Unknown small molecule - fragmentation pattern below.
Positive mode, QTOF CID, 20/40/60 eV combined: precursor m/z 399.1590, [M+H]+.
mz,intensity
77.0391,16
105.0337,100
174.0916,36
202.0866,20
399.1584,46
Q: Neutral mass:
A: 398.1510
Q: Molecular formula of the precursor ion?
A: C21H24ClN4O2+
Q: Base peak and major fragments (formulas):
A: 202.0866 C12H12NO2+, 174.0916 C11H12NO+, 105.0337 C7H5O+
Q: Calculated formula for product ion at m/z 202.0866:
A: C12H12NO2+
Q: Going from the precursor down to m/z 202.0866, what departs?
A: C9H12ClN3
Q: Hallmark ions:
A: 105.0337 = benzoyl; 77.0391 = phenyl
Q: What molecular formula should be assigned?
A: C21H23ClN4O2
Q: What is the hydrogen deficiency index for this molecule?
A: 12
Q: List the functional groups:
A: amide, aniline nitrogen, benzene ring, pyridine, pyrrolidine, aryl chloride
Q: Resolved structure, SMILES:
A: O=C(NC1CCN(c2ncccc2Cl)C1)C1CCCN1C(=O)c1ccccc1
